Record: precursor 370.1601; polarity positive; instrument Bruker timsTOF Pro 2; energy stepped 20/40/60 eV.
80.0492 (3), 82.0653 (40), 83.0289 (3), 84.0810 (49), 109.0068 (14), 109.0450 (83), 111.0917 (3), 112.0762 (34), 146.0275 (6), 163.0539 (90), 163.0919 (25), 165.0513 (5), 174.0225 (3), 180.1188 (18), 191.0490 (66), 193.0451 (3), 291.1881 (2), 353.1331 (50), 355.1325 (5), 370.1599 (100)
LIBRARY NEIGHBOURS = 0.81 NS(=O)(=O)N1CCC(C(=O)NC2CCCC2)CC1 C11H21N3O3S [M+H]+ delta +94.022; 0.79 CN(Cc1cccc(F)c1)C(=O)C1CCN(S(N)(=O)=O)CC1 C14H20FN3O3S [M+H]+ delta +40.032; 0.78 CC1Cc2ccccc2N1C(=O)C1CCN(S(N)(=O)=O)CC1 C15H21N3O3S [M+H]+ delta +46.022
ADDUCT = [M+H]+
FORMULA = C17H24FN3O3S
FRAGMENTS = 353.1331 C17H22FN2O3S+, 112.0762 C6H10NO+, 109.0450 C7H6F+, 84.0810 C5H10N+, 82.0653 C5H8N+
DIAGNOSTIC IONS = 109.0450 = fluorobenzyl, 84.0810 = tetrahydropyridinium (piperidine type)
SMILES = NS(=O)(=O)N1CCC(C(=O)NC2CCC(c3ccc(F)cc3)C2)CC1
